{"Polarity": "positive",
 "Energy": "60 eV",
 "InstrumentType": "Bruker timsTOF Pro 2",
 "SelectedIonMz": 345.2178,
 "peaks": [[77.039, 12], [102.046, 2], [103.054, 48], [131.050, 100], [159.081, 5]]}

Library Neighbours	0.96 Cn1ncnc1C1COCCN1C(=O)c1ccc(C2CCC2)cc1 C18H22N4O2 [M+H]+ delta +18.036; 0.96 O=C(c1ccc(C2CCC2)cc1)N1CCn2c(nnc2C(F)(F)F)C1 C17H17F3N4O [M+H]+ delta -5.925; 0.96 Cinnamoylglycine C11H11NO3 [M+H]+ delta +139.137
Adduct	[M+H]+
Neutral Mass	344.2100
Candidate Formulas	C20H28N2O3 (+1.5 ppm), C16H32F3O2P (+3.8 ppm), C15H26F2N6O (-9.0 ppm); 27 CHNOPSFCl formulas within 10 ppm
Formula	C20H28N2O3
Precursor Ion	C20H29N2O3+
Fragments	159.081 C11H11O+, 131.050 C9H7O+, 103.054 C8H7+, 77.039 C6H5+
Rdbe	8
Smiles	CCOC(=O)N(C)C1CCN(C(=O)c2ccc(C3CCC3)cc2)CC1
